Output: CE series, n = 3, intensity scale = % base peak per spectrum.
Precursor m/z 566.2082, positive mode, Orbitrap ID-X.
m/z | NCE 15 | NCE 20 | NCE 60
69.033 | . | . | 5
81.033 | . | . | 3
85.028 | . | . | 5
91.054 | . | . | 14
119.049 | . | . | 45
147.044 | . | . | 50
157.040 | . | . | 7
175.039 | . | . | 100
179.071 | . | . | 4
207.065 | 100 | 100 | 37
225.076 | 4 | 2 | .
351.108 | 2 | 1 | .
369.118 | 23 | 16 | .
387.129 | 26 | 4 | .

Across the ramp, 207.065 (C11H11O4+) is the base peak at the low end and 175.039 (C10H7O3+) at the high end.
1. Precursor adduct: [M+NH4]+
2. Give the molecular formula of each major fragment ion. 387.129 C17H23O10+; 369.118 C17H21O9+; 207.065 C11H11O4+; 175.039 C10H7O3+; 147.044 C9H7O2+; 119.049 C8H7O+; 91.054 C7H7+
3. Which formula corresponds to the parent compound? C23H32O15
4. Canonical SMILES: COc1cc(C=CC(=O)OCC2OC(OC3(CO)OC(CO)C(O)C3O)C(O)C(O)C2O)cc(OC)c1O
5. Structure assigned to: Sibiricose A1
6. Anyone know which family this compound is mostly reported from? Polygalaceae
